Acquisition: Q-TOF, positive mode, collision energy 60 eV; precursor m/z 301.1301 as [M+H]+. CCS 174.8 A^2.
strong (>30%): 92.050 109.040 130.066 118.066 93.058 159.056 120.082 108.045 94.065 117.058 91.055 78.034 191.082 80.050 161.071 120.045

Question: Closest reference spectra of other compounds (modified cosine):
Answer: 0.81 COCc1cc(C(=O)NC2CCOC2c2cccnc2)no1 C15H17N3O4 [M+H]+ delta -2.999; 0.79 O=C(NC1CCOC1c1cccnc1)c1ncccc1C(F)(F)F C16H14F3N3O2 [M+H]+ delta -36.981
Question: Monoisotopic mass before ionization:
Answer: 300.1222
Question: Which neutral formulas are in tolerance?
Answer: C9H22Cl2N6O (-1.3 ppm), C15H16N4O3 (+1.9 ppm), C12H20ClF3N2O (+4.0 ppm); 36 CHNOPSFCl formulas within 10 ppm
Question: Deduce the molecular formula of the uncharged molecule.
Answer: C15H16N4O3
Question: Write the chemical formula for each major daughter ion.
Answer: 159.056 C9H7N2O+; 130.066 C9H8N+; 120.082 C8H10N+; 118.066 C8H8N+; 109.040 C5H5N2O+; 108.045 C6H6NO+; 93.058 C6H7N+; 92.050 C6H6N+
Question: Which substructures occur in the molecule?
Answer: amide; pyridine; pyrimidine
Question: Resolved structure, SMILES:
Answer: Cc1cc(C(=O)NC2CCOC2c2cccnc2)nc(O)n1
